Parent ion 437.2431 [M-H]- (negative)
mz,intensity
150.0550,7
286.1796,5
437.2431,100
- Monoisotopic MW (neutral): 438.2519
- Possible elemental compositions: C17H33F3N8S (+0.6 ppm), C20H39ClN2O6 (+1.6 ppm), C26H34N2O4 (-3.4 ppm); 42 CHNOPSFCl formulas within 5 ppm
- Empirical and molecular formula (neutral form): C26H34N2O4
- Annotate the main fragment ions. 286.1796 C18H24NO2-; 150.0550 C8H8NO2-
- Loss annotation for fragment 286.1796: C8H9NO2
- Which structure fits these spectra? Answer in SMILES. COc1ccc(C(=O)NCC2(C)CC(NC(=O)c3ccc(OC)cc3)CC(C)(C)C2)cc1
- State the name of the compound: 4-methoxy-N-(3-{[(4-methoxybenzoyl)amino]methyl}-3,5,5-trimethylcyclohexyl)benzamide
- Instrument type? Orbitrap ID-X
- CE: NCE 20
